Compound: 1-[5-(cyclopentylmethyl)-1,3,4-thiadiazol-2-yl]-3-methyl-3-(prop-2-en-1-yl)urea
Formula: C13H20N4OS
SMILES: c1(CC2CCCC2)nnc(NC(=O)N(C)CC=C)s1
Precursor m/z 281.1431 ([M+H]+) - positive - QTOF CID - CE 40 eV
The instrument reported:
98.0605|106 = C5H8NO+, 99.0016|31 = C3H3N2S+, 100.9810|27, 142.0076|318 = C4H4N3OS+, 210.0705|1000 = C9H12N3OS+
